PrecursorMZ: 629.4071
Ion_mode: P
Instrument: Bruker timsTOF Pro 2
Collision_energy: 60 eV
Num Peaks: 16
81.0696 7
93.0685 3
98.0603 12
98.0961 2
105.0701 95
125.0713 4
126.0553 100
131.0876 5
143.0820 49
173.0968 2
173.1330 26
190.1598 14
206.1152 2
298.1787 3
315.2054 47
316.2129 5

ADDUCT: [2M+H]+
NEUTRAL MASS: 314.1994
FORMULA: C19H26N2O2
FRAGMENTS: 143.0820 C6H11N2O2+, 126.0553 C6H8NO2+, 105.0701 C8H9+
SMILES: Cc1cccc(C2(CNC(=O)C3CCNC(=O)C3)CCCC2)c1
NAME: N-{[1-(3-methylphenyl)cyclopentyl]methyl}-2-oxopiperidine-4-carboxamide
